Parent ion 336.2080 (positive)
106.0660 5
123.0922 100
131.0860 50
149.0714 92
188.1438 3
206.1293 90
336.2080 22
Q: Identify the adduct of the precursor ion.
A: [M+H]+
Q: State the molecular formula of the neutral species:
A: C21H25N3O
Q: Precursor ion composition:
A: C21H26N3O+
Q: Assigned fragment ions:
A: 206.1293 C11H16N3O+, 149.0714 C8H9N2O+, 123.0922 C7H11N2+
Q: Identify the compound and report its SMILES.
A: Cc1cccc(CNC(=O)N(C2CC2)C2CCCc3ccccc32)n1
Q: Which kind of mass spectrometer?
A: Bruker timsTOF Pro 2
Q: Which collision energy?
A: 20 eV
Q: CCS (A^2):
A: 180.3
